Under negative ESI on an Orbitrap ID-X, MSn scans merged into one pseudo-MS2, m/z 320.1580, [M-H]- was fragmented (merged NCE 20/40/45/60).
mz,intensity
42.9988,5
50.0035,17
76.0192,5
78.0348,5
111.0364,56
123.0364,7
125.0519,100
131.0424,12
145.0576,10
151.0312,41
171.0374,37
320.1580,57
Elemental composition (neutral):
C17H21F2N3O
What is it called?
N-(4-sec-butylphenyl)-2-[3-(difluoromethyl)-5-methyl-1H-pyrazol-1-yl]acetamide
Translate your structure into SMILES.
CCC(C)c1ccc(NC(=O)Cn2nc(C(F)F)cc2C)cc1
